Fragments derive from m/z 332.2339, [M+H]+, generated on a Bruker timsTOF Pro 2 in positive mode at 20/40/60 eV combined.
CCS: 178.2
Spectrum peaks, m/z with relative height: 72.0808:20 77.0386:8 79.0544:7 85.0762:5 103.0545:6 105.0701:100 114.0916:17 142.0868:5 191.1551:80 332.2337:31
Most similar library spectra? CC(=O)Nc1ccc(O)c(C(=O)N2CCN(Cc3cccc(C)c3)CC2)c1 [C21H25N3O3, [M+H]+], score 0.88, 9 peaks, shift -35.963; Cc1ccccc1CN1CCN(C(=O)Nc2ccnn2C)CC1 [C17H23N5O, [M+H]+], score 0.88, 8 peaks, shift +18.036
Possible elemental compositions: C19H29N3O2 (+2.0 ppm), C17H34NO3P (-3.0 ppm), C14H27F2N7 (-9.0 ppm), C17H28F3N3 (+9.3 ppm); 13 CHNOPSFCl formulas within 10 ppm
Which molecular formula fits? C19H29N3O2
Proposed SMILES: CC(=O)NC(C(=O)N1CCN(Cc2ccccc2C)CC1)C(C)C
Common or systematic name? N-(3-methyl-1-{4-[(2-methylphenyl)methyl]piperazin-1-yl}-1-oxobutan-2-yl)acetamide
